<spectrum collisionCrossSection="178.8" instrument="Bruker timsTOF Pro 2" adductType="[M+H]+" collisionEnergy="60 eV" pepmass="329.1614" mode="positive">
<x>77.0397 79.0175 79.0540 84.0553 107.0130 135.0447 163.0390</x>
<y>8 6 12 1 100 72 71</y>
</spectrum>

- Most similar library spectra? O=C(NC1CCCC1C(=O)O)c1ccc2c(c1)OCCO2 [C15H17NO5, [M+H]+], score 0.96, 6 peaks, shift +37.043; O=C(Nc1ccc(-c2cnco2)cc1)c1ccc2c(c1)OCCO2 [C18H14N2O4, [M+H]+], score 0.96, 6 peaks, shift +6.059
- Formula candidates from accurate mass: C17H20N4O3 (+1.8 ppm), C9H25ClN8OS (-5.9 ppm), C12H26FN2O5P (-6.7 ppm), C12H26F2N4S2 (-7.8 ppm), C10H25N4O6P (+9.0 ppm); 45 CHNOPSFCl formulas within 10 ppm
- Which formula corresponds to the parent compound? C17H20N4O3
- Any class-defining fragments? 77.0397 = phenyl
- Hydrogen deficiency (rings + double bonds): 10
- Connectivity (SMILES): Cn1cnnc1C1CCN(C(=O)c2ccc3c(c2)OCCO3)CC1
